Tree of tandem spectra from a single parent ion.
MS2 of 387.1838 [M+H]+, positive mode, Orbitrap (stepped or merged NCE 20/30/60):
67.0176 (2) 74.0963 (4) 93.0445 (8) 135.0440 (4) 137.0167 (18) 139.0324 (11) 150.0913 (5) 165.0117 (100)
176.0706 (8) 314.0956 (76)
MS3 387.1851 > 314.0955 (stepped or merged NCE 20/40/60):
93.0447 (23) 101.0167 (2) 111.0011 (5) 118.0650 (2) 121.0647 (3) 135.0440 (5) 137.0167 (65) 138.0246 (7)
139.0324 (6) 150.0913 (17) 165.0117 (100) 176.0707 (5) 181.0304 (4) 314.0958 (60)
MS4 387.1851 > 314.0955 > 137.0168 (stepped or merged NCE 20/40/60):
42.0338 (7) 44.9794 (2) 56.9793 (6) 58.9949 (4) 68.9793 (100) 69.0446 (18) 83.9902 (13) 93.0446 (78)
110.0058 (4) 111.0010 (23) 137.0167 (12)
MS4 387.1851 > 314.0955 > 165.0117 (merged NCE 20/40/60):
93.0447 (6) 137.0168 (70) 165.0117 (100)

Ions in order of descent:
C20H27N4O2S+ -(C4H11N)-> C16H16N3O2S+ -(C10H11NO2)-> C6H5N2S+
C20H27N4O2S+ -(C4H11N)-> C16H16N3O2S+ -(C9H11NO)-> C7H5N2OS+
formula	C20H26N4O2S
smiles	CCN(CC)C(CNC(=O)c1sc2nccn2c1C)c1cccc(OC)c1
